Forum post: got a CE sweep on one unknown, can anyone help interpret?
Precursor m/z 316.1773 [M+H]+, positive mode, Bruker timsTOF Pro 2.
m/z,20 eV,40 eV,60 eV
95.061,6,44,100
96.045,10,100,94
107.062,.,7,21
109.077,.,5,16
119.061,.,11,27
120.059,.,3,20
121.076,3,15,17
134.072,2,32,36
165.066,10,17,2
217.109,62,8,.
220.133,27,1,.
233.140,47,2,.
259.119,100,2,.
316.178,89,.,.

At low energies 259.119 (C13H15N4O2+) dominates the spectrum; 95.061 (C5H7N2+) does so at high energies.
- Assign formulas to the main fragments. 259.119 C13H15N4O2+, 233.140 C12H17N4O+, 217.109 C11H13N4O+, 165.066 C8H9N2O2+, 134.072 C7H8N3+, 121.076 C7H9N2+, 119.061 C7H7N2+, 109.077 C6H9N2+
- Formula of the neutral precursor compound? C16H21N5O2
- 2D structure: Cc1cc(CNC2CC(=O)N(C3CC3)C2c2ccnn2C)on1
- What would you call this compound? (4R,5R)-1-cyclopropyl-4-{[(3-methyl-1,2-oxazol-5-yl)methyl]amino}-5-(1-methyl-1H-pyrazol-5-yl)pyrrolidin-2-one
